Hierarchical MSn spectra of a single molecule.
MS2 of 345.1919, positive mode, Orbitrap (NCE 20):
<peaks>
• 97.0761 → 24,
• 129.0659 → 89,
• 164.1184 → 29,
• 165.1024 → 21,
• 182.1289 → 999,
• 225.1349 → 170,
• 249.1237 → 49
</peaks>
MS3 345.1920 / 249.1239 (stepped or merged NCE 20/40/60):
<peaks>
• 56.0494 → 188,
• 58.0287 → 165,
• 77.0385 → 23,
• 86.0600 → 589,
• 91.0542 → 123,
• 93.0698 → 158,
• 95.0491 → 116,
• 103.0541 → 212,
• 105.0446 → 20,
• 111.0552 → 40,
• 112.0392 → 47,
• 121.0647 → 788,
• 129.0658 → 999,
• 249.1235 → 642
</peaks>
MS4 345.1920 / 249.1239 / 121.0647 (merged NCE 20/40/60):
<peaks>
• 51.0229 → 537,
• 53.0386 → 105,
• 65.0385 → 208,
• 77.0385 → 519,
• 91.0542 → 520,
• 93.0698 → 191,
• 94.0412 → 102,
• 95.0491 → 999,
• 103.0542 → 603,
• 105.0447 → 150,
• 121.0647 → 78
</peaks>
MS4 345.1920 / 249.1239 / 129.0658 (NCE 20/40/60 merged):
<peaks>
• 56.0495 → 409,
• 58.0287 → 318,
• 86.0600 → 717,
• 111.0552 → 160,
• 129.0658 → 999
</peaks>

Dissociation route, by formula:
C18H25N4O3+, minus C5H8N2 gives C13H17N2O3+, minus C5H8N2O2 gives C8H9O+
C18H25N4O3+, minus C5H8N2 gives C13H17N2O3+, minus C8H8O gives C5H9N2O2+
Precursor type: [M+H]+
Suggest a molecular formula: C18H24N4O3
Proposed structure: Cc1c(C2OCCC2NC(=O)NC(C)c2cccc(O)c2)cnn1C
